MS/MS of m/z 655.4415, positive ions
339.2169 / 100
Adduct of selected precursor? [2M+Na]+
Formula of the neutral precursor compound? C18H28N4O
Instrument: Bruker timsTOF Pro 2
CE: 60 eV
CCS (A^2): 259.9
